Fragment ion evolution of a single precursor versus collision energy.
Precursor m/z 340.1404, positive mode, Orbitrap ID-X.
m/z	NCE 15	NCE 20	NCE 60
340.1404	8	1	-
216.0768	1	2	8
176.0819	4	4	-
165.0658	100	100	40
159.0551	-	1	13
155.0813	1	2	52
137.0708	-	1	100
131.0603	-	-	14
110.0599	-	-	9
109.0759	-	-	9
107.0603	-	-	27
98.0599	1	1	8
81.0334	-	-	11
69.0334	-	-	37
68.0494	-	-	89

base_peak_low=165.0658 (C8H9N2O2+); base_peak_high=137.0708 (C7H9N2O+)
Question: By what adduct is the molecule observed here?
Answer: [M+H]+
Question: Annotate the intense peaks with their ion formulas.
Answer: 165.0658 C8H9N2O2+; 159.0551 C9H7N2O+; 137.0708 C7H9N2O+; 131.0603 C8H7N2+; 107.0603 C6H7N2+; 69.0334 C4H5O+
Question: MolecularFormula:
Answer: C17H17N5O3
Question: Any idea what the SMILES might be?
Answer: Cc1ncn(CC(=O)NCc2nccnc2-c2ccco2)c(=O)c1C
